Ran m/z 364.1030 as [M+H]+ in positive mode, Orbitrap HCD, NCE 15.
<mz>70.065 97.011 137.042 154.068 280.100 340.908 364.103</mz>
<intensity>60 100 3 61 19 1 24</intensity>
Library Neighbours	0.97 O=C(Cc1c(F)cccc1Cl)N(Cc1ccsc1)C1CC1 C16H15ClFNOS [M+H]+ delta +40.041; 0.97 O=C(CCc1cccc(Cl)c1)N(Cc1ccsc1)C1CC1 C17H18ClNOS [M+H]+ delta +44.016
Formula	C18H21NO3S2
Precursor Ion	C18H22NO3S2+
Fragments	280.100 C14H18NO3S+, 154.068 C8H12NS+, 97.011 C5H5S+, 70.065 C4H8N+
Smiles	N(Cc1ccsc1)(C(=O)CCc1ccc(S(C)(=O)=O)cc1)C1CC1
